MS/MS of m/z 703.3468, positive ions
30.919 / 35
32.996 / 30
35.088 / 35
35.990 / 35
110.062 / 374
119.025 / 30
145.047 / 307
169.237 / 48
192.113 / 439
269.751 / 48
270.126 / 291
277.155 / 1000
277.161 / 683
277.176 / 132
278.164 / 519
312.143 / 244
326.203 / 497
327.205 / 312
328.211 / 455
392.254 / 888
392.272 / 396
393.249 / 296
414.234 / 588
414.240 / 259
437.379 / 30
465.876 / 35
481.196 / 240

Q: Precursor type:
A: [2M+H]+
Q: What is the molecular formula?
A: C19H21N5O2
Q: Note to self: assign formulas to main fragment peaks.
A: 192.113 C10H14N3O+; 110.062 C6H8NO+
Q: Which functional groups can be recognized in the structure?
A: amide; lactam; pyridine; pyrazole
Q: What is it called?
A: N-{[(2R,3S)-1-methyl-2-(1-methyl-1H-pyrazol-4-yl)-5-oxopyrrolidin-3-yl]methyl}indolizine-2-carboxamide
Q: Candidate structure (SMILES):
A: CN1C(=O)CC(CNC(=O)c2cc3ccccn3c2)C1c1cnn(C)c1
Q: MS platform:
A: Bruker timsTOF Pro 2
Q: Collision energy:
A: 40 eV
Q: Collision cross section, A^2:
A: 262.3
